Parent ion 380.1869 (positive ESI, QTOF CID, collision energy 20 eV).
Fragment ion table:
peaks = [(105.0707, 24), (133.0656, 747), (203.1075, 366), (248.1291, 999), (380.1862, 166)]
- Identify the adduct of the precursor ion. [M+H]+
- Provide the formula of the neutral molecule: C23H25NO4
- Tentative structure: O=C(NC1CCOc2ccccc21)C1(c2ccc3c(c2)OCCO3)CCCC1
